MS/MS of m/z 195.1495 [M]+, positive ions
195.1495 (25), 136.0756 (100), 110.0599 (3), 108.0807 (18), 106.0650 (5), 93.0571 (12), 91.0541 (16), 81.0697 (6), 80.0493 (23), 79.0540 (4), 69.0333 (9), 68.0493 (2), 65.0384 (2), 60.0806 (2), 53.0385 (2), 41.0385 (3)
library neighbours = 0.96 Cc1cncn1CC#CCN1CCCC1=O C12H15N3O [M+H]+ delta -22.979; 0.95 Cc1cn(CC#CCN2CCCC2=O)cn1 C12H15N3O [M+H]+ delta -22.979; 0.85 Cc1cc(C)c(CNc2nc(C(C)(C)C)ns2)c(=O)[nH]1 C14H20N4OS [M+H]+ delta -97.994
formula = C11H19N2O+
name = Oxotremorine M
smiles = C[N+](C)(C)CC#CCN1CCCC1=O
instrument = Orbitrap ID-X
collision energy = merged NCE 20/30/60
